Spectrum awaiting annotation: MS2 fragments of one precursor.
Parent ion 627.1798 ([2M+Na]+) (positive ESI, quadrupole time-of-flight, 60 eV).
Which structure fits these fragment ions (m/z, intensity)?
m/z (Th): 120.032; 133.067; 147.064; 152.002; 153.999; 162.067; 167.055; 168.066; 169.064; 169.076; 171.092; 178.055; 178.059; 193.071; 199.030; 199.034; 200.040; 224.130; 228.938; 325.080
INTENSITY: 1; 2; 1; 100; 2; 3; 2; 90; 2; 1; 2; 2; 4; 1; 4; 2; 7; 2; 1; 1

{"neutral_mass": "302.0950", "precursor_ion": "C26H28N12NaO2S2+", "formula": "C13H14N6OS", "rdbe": "10", "groups": "thioether, benzene ring", "smiles": "Cc1cc(C)cc(-n2nnnc2SCc2nnc(C)o2)c1", "name": "1-(3,5-dimethylphenyl)-5-{[(5-methyl-1,3,4-oxadiazol-2-yl)methyl]sulfanyl}-1H-1,2,3,4-tetrazole"}
